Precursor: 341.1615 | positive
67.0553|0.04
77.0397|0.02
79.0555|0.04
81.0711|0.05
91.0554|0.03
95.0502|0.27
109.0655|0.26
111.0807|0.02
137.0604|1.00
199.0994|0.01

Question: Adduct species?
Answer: [M+H]+
Question: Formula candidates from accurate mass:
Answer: C18H20N4O3 (+2.0 ppm), C14H26ClFN2O4 (-6.7 ppm), C12H25ClN4O5 (+8.5 ppm), C11H25N4O6P (+9.0 ppm); 50 CHNOPSFCl formulas within 10 ppm
Question: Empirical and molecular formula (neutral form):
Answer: C18H20N4O3
Question: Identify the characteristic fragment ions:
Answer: 77.0397 = phenyl
Question: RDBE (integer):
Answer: 11
Question: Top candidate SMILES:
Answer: Cc1oc(C)c(C(=O)Nc2cccc(OCCn3cncn3)c2)c1C
Question: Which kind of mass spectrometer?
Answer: Bruker timsTOF Pro 2
Question: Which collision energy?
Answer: 60 eV
Question: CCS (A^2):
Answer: 179.6
